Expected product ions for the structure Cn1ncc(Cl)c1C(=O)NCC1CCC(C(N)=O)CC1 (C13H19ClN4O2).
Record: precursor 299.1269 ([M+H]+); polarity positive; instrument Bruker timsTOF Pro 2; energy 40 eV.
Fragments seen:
160.027 5
143.001 100
117.023 4
95.086 15
93.070 10
82.054 3
Ion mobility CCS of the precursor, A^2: 197.8
